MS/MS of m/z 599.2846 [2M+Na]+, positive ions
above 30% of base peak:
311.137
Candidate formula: C16H20N2O3
For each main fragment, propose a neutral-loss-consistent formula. 311.137 C16H20N2NaO3+
MS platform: Bruker timsTOF Pro 2
Which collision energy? 20/40/60 eV combined
Collision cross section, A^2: 296.5
